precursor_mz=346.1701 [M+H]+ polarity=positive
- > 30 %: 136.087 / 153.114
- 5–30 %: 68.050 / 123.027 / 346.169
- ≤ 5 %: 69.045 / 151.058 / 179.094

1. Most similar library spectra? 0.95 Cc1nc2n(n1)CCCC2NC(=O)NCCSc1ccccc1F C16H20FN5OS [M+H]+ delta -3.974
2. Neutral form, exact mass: 345.1623
3. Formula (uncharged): C17H23N5OS
4. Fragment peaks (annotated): 179.094 C8H11N4O+, 153.114 C7H13N4+, 136.087 C7H10N3+, 123.027 C7H7S+, 68.050 C4H6N+
5. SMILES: Cc1ccc(SCCNC(=O)NC2CCCn3nc(C)nc32)cc1
6. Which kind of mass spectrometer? Bruker timsTOF Pro 2
7. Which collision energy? 20/40/60 eV combined
8. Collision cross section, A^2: 178.2
